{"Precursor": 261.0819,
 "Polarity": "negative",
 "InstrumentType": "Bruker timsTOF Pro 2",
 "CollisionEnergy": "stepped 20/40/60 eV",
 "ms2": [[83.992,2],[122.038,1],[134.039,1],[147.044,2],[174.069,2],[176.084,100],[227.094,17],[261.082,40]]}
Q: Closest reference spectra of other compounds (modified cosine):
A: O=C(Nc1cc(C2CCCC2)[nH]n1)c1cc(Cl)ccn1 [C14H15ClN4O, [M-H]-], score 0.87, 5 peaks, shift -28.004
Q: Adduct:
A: [M-H]-
Q: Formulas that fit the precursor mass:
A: C12H20ClO2P (+0.9 ppm), C12H14N4OS (+1.3 ppm), C10H16FN2O3P (+3.5 ppm), C10H19N2O2PS (-5.0 ppm); 24 CHNOPSFCl formulas within 10 ppm
Q: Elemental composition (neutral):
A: C12H14N4OS
Q: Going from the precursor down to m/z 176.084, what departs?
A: C3H3NS
Q: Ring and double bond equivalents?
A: 8
Q: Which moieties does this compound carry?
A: amide; pyrazole; thiazole
Q: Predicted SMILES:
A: O=C(Nc1cc(C2CCCC2)[nH]n1)c1cscn1
